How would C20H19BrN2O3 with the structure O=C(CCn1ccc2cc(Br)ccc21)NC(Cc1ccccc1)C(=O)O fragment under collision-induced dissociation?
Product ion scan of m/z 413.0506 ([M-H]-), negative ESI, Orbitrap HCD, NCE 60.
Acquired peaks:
193.960 100
78.918 88
91.055 10
147.045 8
70.029 5
118.066 5
164.071 3
72.008 3
41.998 2
